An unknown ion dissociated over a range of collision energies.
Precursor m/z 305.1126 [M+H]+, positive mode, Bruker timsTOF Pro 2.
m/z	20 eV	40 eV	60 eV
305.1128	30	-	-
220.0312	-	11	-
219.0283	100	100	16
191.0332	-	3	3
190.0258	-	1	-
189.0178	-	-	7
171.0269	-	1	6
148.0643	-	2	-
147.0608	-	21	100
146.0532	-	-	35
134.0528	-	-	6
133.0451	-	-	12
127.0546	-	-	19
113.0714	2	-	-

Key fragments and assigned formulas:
219.0283 C12H8FOS+
Top-ranked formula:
C16H17FN2OS
Give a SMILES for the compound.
Cc1sc(C(=O)N2CCC(N)C2)cc1-c1ccc(F)cc1
